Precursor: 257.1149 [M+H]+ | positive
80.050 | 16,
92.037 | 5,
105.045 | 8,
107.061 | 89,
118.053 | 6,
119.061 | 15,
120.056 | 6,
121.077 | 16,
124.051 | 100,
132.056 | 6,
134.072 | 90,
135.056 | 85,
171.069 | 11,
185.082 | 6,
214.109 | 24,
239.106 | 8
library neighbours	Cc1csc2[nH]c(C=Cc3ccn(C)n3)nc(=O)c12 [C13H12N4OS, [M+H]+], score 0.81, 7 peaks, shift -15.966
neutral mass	256.1073
formula	C12H12N6O
smiles	Cn1ccc(C=Cc2nc3c(cnn3C)c(=O)[nH]2)n1
instrument	Bruker timsTOF Pro 2
collision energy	40 eV
ccs	162.3
